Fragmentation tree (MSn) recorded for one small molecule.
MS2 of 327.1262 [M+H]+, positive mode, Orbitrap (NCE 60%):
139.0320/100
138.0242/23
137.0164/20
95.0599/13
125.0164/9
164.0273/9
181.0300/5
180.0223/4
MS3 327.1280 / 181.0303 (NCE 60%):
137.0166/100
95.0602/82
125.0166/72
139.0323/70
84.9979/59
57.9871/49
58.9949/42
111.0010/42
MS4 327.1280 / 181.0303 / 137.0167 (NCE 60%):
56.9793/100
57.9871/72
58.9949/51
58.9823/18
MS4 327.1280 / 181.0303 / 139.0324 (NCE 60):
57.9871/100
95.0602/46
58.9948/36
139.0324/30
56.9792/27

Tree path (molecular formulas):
C17H19N4OS+, minus C10H12N gives C7H7N3OS+, minus CH2NO gives C6H5N2S+
C17H19N4OS+, minus C10H12N gives C7H7N3OS+, minus CNO gives C6H7N2S+
FORMULA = C17H18N4OS
SMILES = Cc1nc2sccn2c1C(=O)NN=Cc1ccc(C(C)C)cc1
NAME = N'-(4-isopropylbenzylidene)-6-methylimidazo[2,1-b][1,3]thiazole-5-carbohydrazide
